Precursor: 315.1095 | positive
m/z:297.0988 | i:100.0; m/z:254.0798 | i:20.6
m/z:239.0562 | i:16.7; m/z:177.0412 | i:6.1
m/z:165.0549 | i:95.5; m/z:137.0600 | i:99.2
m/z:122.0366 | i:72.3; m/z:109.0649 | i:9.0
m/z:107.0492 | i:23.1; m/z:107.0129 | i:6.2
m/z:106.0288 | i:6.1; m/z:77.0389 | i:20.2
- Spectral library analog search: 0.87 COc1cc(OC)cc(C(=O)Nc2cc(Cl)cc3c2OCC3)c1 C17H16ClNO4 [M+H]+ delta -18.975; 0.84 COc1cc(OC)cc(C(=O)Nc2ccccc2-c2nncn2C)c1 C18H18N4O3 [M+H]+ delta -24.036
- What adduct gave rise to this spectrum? [M+H]+
- Monoisotopic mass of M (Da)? 314.1015
- Give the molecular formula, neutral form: C15H14N4O4
- Peak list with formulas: 297.0988 C15H13N4O3+; 165.0549 C9H9O3+; 137.0600 C8H9O2+; 107.0492 C7H7O+; 77.0389 C6H5+
- Substructures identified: amide; methoxy; benzene ring; furan
- Identify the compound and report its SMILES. COc1cc(OC)cc(C(=O)Nc2nnc(-c3ccoc3)[nH]2)c1
- Annotated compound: N-[5-(furan-3-yl)-4H-1,2,4-triazol-3-yl]-3,5-dimethoxybenzamide
- MS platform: Bruker timsTOF Pro 2
- Energy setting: 40 eV
- CCS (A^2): 177.6
